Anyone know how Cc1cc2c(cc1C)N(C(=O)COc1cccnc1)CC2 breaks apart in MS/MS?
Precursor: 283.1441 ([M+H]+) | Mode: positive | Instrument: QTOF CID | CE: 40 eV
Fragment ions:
ABUNDANT: 145.089, 160.113. LESS ABUNDANT: 96.045, 119.086, 130.066, 131.076, 132.083, 133.096, 144.082, 146.097, 148.113, 173.085. LOW ABUNDANCE: 105.071, 108.046, 136.040, 188.108.
